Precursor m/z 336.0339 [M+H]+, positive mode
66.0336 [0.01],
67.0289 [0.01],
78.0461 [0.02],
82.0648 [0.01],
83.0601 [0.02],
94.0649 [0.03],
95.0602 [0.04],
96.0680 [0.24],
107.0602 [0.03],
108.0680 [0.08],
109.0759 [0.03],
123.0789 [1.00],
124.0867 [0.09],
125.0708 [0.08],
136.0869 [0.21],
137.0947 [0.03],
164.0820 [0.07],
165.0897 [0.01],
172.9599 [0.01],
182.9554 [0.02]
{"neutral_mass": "335.0269", "formula": "C14H14BrN3O2", "fragments": "164.0820 C8H10N3O+, 137.0947 C7H11N3+, 136.0869 C7H10N3+, 124.0867 C6H10N3+, 123.0789 C6H9N3+, 108.0680 C6H8N2+, 95.0602 C5H7N2+", "smiles": "Cc1cc(C)nc(NC(=O)COc2ccc(Br)cc2)n1", "instrument": "Orbitrap ID-X", "collision_energy": "NCE 60%"}
